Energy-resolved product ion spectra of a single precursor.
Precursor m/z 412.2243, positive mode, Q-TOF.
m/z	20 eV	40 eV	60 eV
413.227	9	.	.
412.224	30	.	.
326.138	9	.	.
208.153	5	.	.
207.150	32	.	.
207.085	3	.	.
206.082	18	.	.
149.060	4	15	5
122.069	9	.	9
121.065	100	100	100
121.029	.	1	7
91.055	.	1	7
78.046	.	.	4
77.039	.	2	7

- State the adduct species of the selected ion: [M+H]+
- Formula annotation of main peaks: 207.150 C12H19N2O+; 206.082 C11H12NO3+; 149.060 C9H9O2+; 121.065 C8H9O+
- Molecular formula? C23H29N3O4
- Translate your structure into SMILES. CCOc1ccccc1C(=O)NCC(=O)N1CCN(Cc2ccc(OC)cc2)CC1
- Compound: 2-ethoxy-N-(2-{4-[(4-methoxyphenyl)methyl]piperazin-1-yl}-2-oxoethyl)benzamide
